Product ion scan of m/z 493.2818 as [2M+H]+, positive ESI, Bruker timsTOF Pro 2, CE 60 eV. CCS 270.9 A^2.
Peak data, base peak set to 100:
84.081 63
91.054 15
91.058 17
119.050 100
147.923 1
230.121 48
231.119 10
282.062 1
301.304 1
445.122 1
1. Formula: C14H18N2O2
2. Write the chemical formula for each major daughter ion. 119.050 C8H7O+, 91.054 C7H7+, 84.081 C5H10N+
3. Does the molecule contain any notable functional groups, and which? amide, primary amine, benzene ring, piperidine
4. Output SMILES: NC1CCN(C(=O)C2Cc3ccccc3O2)CC1
